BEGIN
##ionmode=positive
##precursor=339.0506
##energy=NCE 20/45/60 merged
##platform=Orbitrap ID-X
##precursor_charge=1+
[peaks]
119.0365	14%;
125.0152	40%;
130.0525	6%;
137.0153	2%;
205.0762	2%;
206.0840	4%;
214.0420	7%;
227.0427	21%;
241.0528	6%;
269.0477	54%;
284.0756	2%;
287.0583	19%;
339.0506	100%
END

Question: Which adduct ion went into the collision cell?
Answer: [M+H]+
Question: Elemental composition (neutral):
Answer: C16H10ClF3N2O
Question: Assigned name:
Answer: 1-[3-(4-chlorobenzyl)imidazo[1,5-a]pyridin-1-yl]-2,2,2-trifluoroethanone
Question: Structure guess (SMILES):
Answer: O=C(c1nc(Cc2ccc(Cl)cc2)n2ccccc12)C(F)(F)F
